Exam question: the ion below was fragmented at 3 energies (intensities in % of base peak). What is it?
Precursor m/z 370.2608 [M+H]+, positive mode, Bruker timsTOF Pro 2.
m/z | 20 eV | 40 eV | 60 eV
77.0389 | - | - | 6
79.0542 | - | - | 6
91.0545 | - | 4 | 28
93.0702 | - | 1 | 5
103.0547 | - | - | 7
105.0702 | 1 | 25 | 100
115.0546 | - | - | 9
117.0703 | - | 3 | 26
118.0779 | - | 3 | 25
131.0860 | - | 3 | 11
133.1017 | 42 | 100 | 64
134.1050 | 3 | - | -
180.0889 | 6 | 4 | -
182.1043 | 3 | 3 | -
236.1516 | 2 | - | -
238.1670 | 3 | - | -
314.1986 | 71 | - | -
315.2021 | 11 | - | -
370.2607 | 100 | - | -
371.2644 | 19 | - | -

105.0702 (C8H9+) becomes the base peak at high energy, while 370.2607 (C21H32N5O+) holds that role at low energy.
Label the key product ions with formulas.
314.1986 C17H24N5O+; 133.1017 C10H13+; 131.0860 C10H11+; 118.0779 C9H10+; 117.0703 C9H9+; 105.0702 C8H9+; 91.0545 C7H7+
From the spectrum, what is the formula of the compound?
C21H31N5O
Which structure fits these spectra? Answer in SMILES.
CC(C)c1ccc(CN2CCN(C(=O)c3ncn(C(C)(C)C)n3)CC2)cc1
